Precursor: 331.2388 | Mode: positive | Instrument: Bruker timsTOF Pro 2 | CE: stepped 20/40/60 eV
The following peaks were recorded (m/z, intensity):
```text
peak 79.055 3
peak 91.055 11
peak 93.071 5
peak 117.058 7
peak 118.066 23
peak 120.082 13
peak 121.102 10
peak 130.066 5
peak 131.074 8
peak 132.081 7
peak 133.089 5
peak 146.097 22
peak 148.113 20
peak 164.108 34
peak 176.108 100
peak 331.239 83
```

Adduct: [M+H]+
Diagnostic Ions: 91.055 = benzyl/tropylium
Formula: C20H30N2O2
Smiles: N1(c2ccccc2CNC(=O)CCC2CCCCC2)CCOCC1
Name: 3-cyclohexyl-N-{[2-(morpholin-4-yl)phenyl]methyl}propanamide
